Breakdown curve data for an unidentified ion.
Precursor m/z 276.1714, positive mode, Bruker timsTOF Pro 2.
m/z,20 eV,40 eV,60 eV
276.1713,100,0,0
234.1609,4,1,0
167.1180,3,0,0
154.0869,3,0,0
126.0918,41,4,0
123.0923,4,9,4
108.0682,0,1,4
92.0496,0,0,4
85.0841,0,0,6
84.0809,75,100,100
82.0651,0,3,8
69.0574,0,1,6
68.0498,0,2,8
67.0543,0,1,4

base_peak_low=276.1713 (C15H22N3O2+); base_peak_high=84.0809 (C5H10N+)
Adduct: [M+H]+
Fragments: 126.0918 C7H12NO+, 84.0809 C5H10N+
Formula: C15H21N3O2
Smiles: c1cc(N(C)C(=O)C2(C)CCN(C(C)=O)C2)ncc1C
